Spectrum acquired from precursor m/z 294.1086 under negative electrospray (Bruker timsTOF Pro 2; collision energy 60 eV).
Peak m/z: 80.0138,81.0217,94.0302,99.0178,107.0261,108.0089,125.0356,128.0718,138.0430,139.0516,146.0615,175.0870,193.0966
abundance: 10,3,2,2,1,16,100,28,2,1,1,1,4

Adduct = [M-H]-
Formula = C13H17N3O5
Smiles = Cn1c(=O)ccn(CC(=O)N2CCCCC2C(=O)O)c1=O
Name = 1-[2-(3-methyl-2,4-dioxo-1,2,3,4-tetrahydropyrimidin-1-yl)acetyl]piperidine-2-carboxylic acid
